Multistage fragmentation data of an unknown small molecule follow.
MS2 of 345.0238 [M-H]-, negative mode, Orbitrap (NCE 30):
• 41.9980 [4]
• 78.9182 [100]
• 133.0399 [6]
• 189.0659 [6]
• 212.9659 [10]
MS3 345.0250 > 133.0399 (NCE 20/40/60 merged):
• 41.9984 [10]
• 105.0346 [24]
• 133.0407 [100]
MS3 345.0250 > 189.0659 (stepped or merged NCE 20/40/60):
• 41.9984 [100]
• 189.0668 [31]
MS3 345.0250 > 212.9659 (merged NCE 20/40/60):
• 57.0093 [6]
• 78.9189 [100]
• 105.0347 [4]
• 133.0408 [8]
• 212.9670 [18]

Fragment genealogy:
C16H14BrN2O2- -(C9H9BrO)-> C7H5N2O-
C16H14BrN2O2- -(C6H5Br)-> C10H9N2O2-
C16H14BrN2O2- -(C9H8O)-> C7H6BrN2O-
- Composition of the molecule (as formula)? C16H15BrN2O2
- Connectivity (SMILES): O=C(CCc1ccccc1)NNC(=O)c1ccccc1Br
- Which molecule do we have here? 2-bromo-N'-(3-phenylpropanoyl)benzohydrazide
